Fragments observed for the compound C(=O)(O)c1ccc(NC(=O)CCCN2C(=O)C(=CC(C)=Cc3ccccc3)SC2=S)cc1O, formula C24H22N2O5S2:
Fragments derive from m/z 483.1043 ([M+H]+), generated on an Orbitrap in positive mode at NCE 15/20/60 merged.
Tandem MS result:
67.041 24
69.033 35
91.054 7
100.021 89
128.016 63
141.070 33
169.065 49
204.066 7
285.103 7
302.067 8
303.114 10
305.129 6
317.093 18
330.062 100
331.109 7
405.145 33
